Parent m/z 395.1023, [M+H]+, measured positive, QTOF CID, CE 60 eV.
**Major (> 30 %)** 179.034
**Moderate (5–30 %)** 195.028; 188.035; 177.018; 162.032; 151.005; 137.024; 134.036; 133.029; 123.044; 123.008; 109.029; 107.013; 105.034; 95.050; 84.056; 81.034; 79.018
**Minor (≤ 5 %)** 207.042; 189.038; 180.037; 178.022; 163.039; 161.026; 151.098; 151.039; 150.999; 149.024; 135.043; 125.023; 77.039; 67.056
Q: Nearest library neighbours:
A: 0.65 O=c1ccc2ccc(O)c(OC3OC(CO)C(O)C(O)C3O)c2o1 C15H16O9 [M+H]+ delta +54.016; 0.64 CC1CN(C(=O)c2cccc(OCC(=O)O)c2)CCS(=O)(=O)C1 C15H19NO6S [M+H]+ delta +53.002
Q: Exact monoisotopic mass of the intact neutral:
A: 394.0947
Q: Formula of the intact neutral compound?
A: C16H18N4O6S
Q: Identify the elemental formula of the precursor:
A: C16H19N4O6S+
Q: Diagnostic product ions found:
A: 105.034 = benzoyl, 77.039 = phenyl
Q: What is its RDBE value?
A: 10
Q: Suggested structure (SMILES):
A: Cn1cnnc1C1CCCN1S(=O)(=O)c1cc2c(c(C(=O)O)c1)OCCO2
